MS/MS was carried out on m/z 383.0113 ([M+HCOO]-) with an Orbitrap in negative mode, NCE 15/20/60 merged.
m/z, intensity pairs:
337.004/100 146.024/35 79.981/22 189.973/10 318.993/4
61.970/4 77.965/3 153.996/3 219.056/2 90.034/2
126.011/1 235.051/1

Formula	C14H11ClN2O4S
Class	Isoindoles and derivatives / Isoindolines
Groups	lactam; alcohol; sulfonamide; benzene ring; aryl chloride
Smiles	NS(=O)(=O)c1cc(C2(O)NC(=O)c3ccccc32)ccc1Cl
Name	chlorthalidone
